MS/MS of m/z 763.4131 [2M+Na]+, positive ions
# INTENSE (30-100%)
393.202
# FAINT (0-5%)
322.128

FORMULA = C19H26N6O2
SMILES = C(C1CCCO1)N(CC(=O)N1CCCC1)c1ncnc2c1ncn2C1CC1
INSTRUMENT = Bruker timsTOF Pro 2
COLLISION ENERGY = 20/40/60 eV combined
CCS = 259.5
